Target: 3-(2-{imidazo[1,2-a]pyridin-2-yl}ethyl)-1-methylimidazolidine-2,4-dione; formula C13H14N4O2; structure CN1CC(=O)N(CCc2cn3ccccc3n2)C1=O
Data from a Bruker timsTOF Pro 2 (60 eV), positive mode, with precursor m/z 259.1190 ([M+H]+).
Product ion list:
# 30-100%
78.0335 / 79.0410 / 131.0606 / 132.0684 / 145.0765
# 5-30%
91.0541 / 104.0494 / 105.0445 / 117.0575 / 118.0623 / 119.0608 / 144.0683
